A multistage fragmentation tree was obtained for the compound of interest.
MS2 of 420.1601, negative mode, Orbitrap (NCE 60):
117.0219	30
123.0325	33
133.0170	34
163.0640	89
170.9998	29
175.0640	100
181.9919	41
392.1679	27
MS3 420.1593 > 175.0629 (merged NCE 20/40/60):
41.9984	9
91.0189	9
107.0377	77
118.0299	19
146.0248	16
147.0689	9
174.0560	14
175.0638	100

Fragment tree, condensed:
C20H26N3O5S- -(C10H17N2O3S)-> C10H9NO2-
1. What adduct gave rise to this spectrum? [M-H]-
2. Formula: C20H27N3O5S
3. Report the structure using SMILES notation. CCC1Oc2ccc(S(=O)(=O)N3CCC(C(=O)N4CCCC4)CC3)cc2NC1=O
4. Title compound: 2-ETHYL-6-{[4-(PYRROLIDINE-1-CARBONYL)PIPERIDIN-1-YL]SULFONYL}-3,4-DIHYDRO-2H-1,4-BENZOXAZIN-3-ONE
